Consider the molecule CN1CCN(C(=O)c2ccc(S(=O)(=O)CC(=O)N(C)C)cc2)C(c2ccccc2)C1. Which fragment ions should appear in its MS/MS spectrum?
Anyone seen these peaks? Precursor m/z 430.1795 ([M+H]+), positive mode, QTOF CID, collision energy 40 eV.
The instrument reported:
m_z=297.091; abundance=100
m_z=134.097; abundance=39
m_z=252.033; abundance=34
m_z=210.023; abundance=13
m_z=164.071; abundance=11
m_z=194.028; abundance=11
m_z=147.068; abundance=11
m_z=146.061; abundance=10
Collision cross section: 202.8
